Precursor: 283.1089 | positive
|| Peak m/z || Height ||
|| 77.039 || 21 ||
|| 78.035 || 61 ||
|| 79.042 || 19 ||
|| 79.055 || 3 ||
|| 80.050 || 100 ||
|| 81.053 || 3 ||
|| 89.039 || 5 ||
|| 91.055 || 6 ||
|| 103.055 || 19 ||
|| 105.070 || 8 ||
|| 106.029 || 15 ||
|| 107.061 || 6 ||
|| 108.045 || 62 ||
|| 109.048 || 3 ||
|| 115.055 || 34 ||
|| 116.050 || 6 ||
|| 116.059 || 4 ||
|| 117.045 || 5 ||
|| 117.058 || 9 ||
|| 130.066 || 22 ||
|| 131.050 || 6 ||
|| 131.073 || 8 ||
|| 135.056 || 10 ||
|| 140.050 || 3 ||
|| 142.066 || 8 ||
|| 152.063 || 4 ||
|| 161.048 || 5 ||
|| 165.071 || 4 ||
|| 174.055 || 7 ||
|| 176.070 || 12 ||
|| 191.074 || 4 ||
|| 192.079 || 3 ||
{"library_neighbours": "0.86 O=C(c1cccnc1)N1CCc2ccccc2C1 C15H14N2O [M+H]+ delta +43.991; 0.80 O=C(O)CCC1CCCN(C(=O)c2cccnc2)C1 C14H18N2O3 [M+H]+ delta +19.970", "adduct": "[M+H]+", "formula": "C16H14N2O3", "fragments": "130.066 C9H8N+, 115.055 C9H7+, 108.045 C6H6NO+, 103.055 C8H7+, 80.050 C5H6N+, 79.042 C5H5N+, 78.035 C5H4N+, 77.039 C6H5+", "smiles": "C(=O)(O)c1ccc2c(c1)CN(C(=O)c1cccnc1)CC2", "instrument": "Bruker timsTOF Pro 2", "collision_energy": "60 eV"}
